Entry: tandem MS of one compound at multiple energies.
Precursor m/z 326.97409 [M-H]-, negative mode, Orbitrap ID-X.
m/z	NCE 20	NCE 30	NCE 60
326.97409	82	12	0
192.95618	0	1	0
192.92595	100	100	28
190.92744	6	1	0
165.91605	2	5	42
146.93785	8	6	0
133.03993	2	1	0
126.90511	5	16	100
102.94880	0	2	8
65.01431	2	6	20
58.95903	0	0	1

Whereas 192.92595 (C3H2IN2-) is the most intense fragment under gentle conditions, 126.90511 (I-) prevails under harsh ones.
Q: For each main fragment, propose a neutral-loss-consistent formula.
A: 192.92595 C3H2IN2-, 126.90511 I-, 65.01431 C3HN2-
Q: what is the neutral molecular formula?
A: C10H9IN4O
Q: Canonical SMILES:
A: O=C(NCc1ccccn1)c1[nH]ncc1I
